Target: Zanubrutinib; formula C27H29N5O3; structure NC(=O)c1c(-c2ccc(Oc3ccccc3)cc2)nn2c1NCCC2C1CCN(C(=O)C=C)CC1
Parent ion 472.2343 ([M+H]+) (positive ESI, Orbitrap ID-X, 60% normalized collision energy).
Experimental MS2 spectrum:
strong (>30%): 290.092
medium (5-30%): 55.017 79.054 95.085 96.080 105.069 112.111 122.096 124.111 166.122 278.092 308.103
